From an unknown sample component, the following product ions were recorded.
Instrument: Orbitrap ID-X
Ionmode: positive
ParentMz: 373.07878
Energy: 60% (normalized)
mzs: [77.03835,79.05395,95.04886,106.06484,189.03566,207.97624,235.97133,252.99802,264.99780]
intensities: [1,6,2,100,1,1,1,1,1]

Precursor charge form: [M+H]+
Give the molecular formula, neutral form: C17H16N4O2S2
Structure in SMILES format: Cn1c2cc([S+](C)[O-])sc2c2cnn(Cc3cccc(N)c3)c(=O)c21
